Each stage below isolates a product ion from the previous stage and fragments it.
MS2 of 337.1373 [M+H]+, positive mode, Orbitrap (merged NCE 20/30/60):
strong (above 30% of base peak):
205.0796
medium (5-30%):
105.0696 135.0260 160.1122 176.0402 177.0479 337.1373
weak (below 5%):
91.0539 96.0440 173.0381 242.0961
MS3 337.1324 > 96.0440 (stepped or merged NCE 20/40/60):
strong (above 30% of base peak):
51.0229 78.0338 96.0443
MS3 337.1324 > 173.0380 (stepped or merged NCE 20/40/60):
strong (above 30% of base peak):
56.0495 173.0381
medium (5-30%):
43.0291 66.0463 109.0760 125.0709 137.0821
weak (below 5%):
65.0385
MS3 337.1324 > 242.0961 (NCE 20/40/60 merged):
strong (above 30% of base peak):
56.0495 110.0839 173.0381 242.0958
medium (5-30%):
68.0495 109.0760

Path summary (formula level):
C20H21N2OS+ -(C15H15NS)-> C5H6NO+
{"formula": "C20H20N2OS", "smiles": "CCN(C(=O)CCc1ccccc1)c1nc(-c2ccccc2)cs1", "name": "N-ethyl-3-phenyl-N-(4-phenyl-1,3-thiazol-2-yl)propanamide"}
